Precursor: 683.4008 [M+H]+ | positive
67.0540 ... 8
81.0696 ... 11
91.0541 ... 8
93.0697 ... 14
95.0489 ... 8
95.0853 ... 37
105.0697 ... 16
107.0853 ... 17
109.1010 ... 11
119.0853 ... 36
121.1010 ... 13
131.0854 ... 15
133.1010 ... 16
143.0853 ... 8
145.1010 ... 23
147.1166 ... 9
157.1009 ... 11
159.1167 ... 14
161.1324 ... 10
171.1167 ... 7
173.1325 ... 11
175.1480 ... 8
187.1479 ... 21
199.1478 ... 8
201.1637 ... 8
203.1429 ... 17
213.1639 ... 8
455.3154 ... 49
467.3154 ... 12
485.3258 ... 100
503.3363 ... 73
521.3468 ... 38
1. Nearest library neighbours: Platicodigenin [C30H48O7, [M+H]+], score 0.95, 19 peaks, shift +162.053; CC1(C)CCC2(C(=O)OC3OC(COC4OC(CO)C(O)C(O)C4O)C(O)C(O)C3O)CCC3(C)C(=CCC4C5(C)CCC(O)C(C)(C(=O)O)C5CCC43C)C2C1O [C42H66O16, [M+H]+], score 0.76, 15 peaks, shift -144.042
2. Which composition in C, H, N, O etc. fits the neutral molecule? C36H58O12
3. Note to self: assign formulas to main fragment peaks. 521.3468 C30H49O7+, 503.3363 C30H47O6+, 485.3258 C30H45O5+, 455.3154 C29H43O4+, 187.1479 C14H19+, 145.1010 C11H13+, 119.0853 C9H11+, 95.0853 C7H11+
4. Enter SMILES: CC1(C)CCC2(C(=O)O)C(O)CC3(C)C(=CCC4C5(C)CC(O)C(OC6OC(CO)C(O)C(O)C6O)C(CO)(CO)C5CCC43C)C2C1
5. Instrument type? Orbitrap ID-X, MSn scans merged into one pseudo-MS2
6. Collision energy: merged NCE 15/20/40/60
